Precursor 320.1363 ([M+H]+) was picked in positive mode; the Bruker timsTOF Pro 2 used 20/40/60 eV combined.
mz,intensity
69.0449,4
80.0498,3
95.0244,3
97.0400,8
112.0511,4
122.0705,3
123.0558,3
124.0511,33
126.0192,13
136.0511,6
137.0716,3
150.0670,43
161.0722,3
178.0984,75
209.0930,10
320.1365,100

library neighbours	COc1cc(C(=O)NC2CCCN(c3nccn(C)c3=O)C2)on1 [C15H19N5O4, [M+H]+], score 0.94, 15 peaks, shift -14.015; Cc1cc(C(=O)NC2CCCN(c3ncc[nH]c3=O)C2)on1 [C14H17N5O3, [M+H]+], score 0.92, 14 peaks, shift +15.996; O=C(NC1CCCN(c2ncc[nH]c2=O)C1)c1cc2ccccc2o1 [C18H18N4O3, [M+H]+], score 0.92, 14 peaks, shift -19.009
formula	C14H17N5O4
precursor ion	C14H18N5O4+
smiles	COc1cc(C(=O)NC2CCCN(c3ncc[nH]c3=O)C2)on1
name	3-methoxy-N-[1-(3-oxo-3,4-dihydropyrazin-2-yl)piperidin-3-yl]-1,2-oxazole-5-carboxamide
